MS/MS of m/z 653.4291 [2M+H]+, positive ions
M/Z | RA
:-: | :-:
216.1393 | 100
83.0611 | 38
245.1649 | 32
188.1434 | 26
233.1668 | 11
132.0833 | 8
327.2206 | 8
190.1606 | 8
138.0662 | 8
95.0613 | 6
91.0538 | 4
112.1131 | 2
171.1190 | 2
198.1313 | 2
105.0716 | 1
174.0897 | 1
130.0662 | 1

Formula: C19H26N4O
Precursor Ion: C38H53N8O2+
Smiles: Cc1n[nH]cc1CNC(=O)N1CCC(C)(C)C(c2ccccc2)C1
Name: 4,4-dimethyl-N-[(3-methyl-1H-pyrazol-4-yl)methyl]-3-phenylpiperidine-1-carboxamide
Instrument: Bruker timsTOF Pro 2
Collision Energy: 60 eV
Ccs: 257.9
